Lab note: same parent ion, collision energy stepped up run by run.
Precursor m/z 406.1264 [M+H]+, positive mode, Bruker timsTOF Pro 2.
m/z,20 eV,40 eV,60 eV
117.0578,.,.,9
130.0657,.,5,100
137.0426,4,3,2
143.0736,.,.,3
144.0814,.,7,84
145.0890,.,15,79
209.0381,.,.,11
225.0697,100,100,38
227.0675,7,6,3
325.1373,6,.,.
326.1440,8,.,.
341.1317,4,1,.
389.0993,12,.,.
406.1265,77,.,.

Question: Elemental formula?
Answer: C19H23N3O3S2
Question: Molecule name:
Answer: 2-methyl-1-{2-oxo-2-[2-(thiophen-2-yl)pyrrolidin-1-yl]ethyl}-2,3-dihydro-1H-indole-5-sulfonamide
Question: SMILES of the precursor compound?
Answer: CC1Cc2cc(S(N)(=O)=O)ccc2N1CC(=O)N1CCCC1c1cccs1
